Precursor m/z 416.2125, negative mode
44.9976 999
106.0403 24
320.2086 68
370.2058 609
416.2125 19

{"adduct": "[M+HCOO]-", "formula": "C17H27F2N5O2", "fragments": "370.2058 C17H26F2N5O2-, 320.2086 C16H26N5O2-", "smiles": "O=C(NCc1nccn1C(F)F)NCC1(N2CCOCC2)CCCCC1", "name": "3-{[1-(difluoromethyl)-1H-imidazol-2-yl]methyl}-1-{[1-(morpholin-4-yl)cyclohexyl]methyl}urea", "instrument": "Orbitrap ID-X", "collision_energy": "NCE 20"}
